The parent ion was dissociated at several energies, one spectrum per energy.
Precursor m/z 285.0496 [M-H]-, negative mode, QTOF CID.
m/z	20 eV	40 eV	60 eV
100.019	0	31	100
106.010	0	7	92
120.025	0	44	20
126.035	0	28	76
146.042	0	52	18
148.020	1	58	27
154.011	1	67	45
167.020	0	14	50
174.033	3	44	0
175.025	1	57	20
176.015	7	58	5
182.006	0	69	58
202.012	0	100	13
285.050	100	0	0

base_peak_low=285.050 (C12H8F3N2O3-); base_peak_high=100.019 (C7H2N-)
Fragments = 202.012 C8H3F3NO2-; 182.006 C8H2F2NO2-; 176.015 C9H3FNO2-; 175.025 C7H4F3NO-; 154.011 C7H2F2NO-; 100.019 C7H2N-
Formula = C12H9F3N2O3
Smiles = O=C(Cc1ccon1)Nc1ccc(O)c(C(F)(F)F)c1
Name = N-[4-hydroxy-3-(trifluoromethyl)phenyl]-2-(1,2-oxazol-3-yl)acetamide
